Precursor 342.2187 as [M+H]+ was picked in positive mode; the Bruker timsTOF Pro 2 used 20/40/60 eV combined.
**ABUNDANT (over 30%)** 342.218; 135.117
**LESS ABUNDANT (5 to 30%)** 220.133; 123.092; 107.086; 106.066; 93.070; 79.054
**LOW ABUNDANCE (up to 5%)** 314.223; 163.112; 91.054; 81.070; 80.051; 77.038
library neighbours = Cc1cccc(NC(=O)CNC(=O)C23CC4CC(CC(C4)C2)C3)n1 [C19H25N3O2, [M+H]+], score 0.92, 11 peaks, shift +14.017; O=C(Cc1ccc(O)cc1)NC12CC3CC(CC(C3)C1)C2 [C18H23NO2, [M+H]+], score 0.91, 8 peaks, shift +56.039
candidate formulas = C20H27N3O2 (+3.2 ppm), C17H31N3O2S (-6.7 ppm), C15H27F4N3O (+7.0 ppm); 27 CHNOPSFCl formulas within 10 ppm
formula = C20H27N3O2
smiles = CC(NC(=O)CNC(=O)C12CC3CC(CC(C3)C1)C2)c1cccnc1
